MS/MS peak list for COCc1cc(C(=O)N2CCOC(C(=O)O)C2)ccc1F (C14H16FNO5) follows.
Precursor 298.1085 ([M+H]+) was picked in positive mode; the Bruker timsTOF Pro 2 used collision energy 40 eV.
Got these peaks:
107.0297	53
109.0451	20
137.0403	42
139.0559	11
167.0508	100
CCS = 165.0
